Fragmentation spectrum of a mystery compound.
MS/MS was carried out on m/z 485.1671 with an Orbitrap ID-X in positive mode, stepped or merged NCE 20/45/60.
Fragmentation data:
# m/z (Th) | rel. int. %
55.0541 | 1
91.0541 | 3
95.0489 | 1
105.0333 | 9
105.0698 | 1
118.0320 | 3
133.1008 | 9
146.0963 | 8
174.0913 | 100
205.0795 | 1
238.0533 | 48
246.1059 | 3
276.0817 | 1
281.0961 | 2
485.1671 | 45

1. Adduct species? [M+H]+
2. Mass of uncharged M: 484.1603
3. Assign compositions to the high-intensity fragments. 238.0533 C11H12NO3S+; 174.0913 C11H12NO+; 146.0963 C10H12N+; 118.0320 C4H8NOS+; 105.0333 C7H5O+
4. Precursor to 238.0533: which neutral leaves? C13H17N3S
5. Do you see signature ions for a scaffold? 105.0333 = benzoyl
6. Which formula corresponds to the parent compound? C24H28N4O3S2
7. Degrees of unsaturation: 13
8. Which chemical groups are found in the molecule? amide; aniline nitrogen; sulfonamide; benzene ring; piperazine; pyrrolidine; thiazole
9. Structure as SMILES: Cc1ccc(C)c2sc(N3CCN(C(=O)c4ccc(S(=O)(=O)N5CCCC5)cc4)CC3)nc12
